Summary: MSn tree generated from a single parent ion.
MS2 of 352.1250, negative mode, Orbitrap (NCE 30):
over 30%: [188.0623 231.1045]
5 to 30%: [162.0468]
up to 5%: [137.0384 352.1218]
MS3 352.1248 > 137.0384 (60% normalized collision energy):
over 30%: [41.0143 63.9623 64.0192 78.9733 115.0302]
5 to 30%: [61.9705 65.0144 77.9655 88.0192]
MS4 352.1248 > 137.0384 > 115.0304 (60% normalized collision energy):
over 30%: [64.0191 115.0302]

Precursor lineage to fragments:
C15H19FN5O2S- -(C12H10FN3)-> C3H9N2O2S-
- Ion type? [M-H]-
- Suggest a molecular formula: C15H20FN5O2S
- Predicted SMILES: CC(C)NS(=O)(=O)N1CCN(c2ncnc3c(F)cccc23)CC1
